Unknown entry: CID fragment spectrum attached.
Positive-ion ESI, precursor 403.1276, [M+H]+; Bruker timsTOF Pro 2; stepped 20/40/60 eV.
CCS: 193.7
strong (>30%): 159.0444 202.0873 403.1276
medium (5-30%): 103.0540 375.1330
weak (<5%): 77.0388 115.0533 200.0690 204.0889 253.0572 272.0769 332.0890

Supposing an [M+H]+ ion, M works out to 403.1276 - 1.0073 = 402.1203 Da.
Of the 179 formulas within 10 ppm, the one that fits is C21H17F3N2O3 (+3.0 ppm, RDBE 13).
The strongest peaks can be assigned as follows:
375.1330 C20H18F3N2O2+, loss of carbon monoxide (CO)
159.0444 C10H7O2+, loss of C11H11F3N2O
103.0540 C8H7+, loss of C13H11F3N2O3
Bond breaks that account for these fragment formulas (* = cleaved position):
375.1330 *NCCN(C(=O)c1cc2cc(C)ccc2o1)C(*)c1ccc(C(F)(F)F)cc1
159.0444 *C(=O)c1cc2cc(C)ccc2o1
These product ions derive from Cc1ccc2oc(C(=O)N3CCNC(=O)C3c3ccc(C(F)(F)F)cc3)cc2c1, molecular formula C21H17F3N2O3.
